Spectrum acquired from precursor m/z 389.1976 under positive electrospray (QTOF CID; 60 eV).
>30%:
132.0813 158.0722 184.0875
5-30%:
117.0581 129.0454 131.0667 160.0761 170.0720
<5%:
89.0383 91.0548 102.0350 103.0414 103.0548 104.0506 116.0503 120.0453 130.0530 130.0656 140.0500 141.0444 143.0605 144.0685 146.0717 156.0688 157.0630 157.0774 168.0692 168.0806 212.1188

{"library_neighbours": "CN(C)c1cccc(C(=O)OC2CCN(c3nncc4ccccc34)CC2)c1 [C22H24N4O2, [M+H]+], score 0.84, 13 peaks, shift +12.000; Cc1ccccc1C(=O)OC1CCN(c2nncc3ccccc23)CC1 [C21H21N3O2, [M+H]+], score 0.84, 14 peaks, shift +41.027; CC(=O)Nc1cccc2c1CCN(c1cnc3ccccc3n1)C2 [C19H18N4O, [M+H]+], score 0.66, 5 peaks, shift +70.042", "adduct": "[M+H]+", "candidate_formulas": "C15H26ClFN8O (+0.3 ppm), C23H24N4O2 (+1.0 ppm), C13H33N4O5PS (-1.6 ppm), C20H34ClO3P (-7.9 ppm); 86 CHNOPSFCl formulas within 10 ppm", "formula": "C23H24N4O2", "fragments": "184.0875 C11H10N3+, 158.0722 C9H8N3+, 132.0813 C9H10N+", "smiles": "c1cc(C(=O)OC2CCN(c3nncc4ccccc34)CC2)cc2c1CCN2C"}
